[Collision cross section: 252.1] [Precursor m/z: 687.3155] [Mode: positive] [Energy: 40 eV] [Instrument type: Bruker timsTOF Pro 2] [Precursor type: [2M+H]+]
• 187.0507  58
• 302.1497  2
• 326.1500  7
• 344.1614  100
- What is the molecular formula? C18H21N3O4
- Proposed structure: c1c(C(=O)N2CCCC(CCC(=O)O)C2)cccc1-c1noc(C)n1
